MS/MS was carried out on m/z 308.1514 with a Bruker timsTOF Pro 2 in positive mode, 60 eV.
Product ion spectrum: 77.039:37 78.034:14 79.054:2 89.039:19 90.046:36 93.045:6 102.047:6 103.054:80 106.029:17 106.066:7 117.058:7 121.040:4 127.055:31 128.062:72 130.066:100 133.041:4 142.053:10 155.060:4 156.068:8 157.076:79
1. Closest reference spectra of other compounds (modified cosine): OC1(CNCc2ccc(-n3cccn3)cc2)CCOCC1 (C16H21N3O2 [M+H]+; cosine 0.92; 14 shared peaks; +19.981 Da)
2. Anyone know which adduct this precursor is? [M+H]+
3. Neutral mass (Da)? 307.1433
4. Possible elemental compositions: C14H26FNOS2 (+0.5 ppm), C17H17N5O (+2.6 ppm), C9H21F4N5S (-4.1 ppm), C12H17F4N5 (+6.9 ppm), C11H22ClN5O3 (+9.8 ppm); 24 CHNOPSFCl formulas within 10 ppm
5. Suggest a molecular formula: C17H17N5O
6. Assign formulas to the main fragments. 157.076 C10H9N2+; 90.046 C7H6+; 77.039 C6H5+
7. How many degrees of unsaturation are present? 12
8. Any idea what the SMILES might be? CNC(=O)c1cccnc1NCc1ccc(-n2cccn2)cc1
